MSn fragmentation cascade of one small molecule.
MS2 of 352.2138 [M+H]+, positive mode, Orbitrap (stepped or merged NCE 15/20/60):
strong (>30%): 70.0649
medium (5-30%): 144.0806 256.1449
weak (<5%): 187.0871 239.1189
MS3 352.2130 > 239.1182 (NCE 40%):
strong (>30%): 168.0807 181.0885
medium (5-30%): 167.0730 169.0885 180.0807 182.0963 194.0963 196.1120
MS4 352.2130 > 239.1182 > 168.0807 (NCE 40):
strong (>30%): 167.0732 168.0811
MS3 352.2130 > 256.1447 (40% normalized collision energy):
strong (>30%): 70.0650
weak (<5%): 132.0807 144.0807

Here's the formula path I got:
C20H26N5O+ -(C5H11N3)-> C15H15N2O+
C20H26N5O+ -(C5H8N2)-> C15H18N3O+
{"formula": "C20H25N5O", "smiles": "Cc1n[nH]c(C)c1C1CCCN1C(=O)NCCc1c[nH]c2ccccc12"}
